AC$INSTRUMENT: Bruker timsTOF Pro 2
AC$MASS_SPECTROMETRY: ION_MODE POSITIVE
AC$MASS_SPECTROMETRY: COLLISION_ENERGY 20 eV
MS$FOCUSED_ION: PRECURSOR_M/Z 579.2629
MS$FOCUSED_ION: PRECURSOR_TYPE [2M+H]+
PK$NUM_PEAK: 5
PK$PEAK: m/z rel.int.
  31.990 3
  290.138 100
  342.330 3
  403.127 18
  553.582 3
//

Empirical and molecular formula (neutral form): C12H15N7O2. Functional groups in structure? pyrimidine. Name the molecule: 6-[(5-tert-butyl-1,2,4-oxadiazol-3-yl)methyl]-3-methyl-3H,6H,7H-[1,2,3]triazolo[4,5-d]pyrimidin-7-one. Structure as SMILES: Cn1nnc2c(=O)n(Cc3noc(C(C)(C)C)n3)cnc21.
